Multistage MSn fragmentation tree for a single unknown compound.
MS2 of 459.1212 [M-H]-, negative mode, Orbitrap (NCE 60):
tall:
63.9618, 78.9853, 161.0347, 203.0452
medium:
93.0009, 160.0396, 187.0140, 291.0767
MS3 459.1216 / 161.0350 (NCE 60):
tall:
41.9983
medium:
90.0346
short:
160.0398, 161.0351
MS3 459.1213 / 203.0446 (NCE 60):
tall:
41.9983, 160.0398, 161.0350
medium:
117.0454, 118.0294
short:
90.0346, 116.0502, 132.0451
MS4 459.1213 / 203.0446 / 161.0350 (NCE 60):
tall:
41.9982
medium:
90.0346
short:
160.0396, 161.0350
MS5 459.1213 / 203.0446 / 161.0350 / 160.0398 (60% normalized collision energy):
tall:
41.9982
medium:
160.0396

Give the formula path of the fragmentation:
C22H23N2O7S-, minus C14H18O5S gives C8H5N2O2-
C22H23N2O7S-, minus C12H16O4S gives C10H7N2O3-, minus C2H2O gives C8H5N2O2-
{"formula": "C22H24N2O7S", "class": "Isoindolines", "name": "Apremilast", "smiles": "CCOc1cc(C(CS(C)(=O)=O)N2C(=O)c3cccc(NC(C)=O)c3C2=O)ccc1OC"}
